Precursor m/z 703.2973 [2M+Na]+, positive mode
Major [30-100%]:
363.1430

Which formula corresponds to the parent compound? C18H20N4O3
MS2 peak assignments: 363.1430 C18H20N4NaO3+
Instrument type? Bruker timsTOF Pro 2
Which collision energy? 20 eV
Collision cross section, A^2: 272.8
